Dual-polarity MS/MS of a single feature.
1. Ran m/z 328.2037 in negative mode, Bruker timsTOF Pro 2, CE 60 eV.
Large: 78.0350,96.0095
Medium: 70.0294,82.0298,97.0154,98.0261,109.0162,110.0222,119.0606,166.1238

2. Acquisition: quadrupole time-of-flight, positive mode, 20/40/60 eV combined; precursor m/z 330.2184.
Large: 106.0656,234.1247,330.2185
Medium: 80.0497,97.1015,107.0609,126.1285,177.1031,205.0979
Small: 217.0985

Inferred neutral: 329.2110 from 328.2037 as [M-H]-; 329.2111 from 330.2184 as [M+H]+
1. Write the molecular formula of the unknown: C19H27N3O2
2. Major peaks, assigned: from the [M-H]- precursor, 166.1238 C10H16NO-; 119.0606 C7H7N2-; 96.0095 C4H2NO2-; 82.0298 C4H4NO-; 78.0350 C5H4N-
3. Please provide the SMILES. CC1CCC(N2CC(C(=O)NC(C)c3ccncc3)CC2=O)CC1
